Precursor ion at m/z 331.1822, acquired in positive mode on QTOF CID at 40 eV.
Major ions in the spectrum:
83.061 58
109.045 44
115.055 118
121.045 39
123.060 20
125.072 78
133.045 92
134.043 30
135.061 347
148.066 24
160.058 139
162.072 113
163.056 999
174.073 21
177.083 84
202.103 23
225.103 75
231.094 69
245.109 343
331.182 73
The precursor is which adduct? [M+H]+. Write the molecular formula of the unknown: C19H23FN2O2. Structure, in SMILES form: CC(=Cc1nnc(C2CCOC2C(C)(C)C)o1)c1ccccc1F.
